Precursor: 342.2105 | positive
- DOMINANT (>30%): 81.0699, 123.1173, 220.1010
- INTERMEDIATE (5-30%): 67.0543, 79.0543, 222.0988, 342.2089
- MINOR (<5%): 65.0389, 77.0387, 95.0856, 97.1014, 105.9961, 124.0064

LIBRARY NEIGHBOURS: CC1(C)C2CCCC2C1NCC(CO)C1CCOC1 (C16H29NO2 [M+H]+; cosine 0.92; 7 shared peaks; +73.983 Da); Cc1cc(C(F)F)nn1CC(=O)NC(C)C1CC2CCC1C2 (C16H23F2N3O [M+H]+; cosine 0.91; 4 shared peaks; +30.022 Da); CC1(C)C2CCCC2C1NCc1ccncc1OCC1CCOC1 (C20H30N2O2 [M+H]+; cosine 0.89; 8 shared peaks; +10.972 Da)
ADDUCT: [M+H]+
FORMULA: C18H31NO3S
FRAGMENTS: 220.1010 C9H18NO3S+; 123.1173 C9H15+; 81.0699 C6H9+
SMILES: C1C2CCC1C(C(C)NC(=O)CS(=O)(=O)CC1CCCCC1)C2
INSTRUMENT: Bruker timsTOF Pro 2
COLLISION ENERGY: stepped 20/40/60 eV
CCS: 189.9
